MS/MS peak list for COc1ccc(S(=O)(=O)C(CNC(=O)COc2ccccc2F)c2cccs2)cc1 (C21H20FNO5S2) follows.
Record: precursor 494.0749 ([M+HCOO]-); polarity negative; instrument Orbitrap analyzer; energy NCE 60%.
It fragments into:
171.011 999
110.040 287
44.998 279
111.024 144
120.045 115
148.040 89
118.029 79
267.014 46
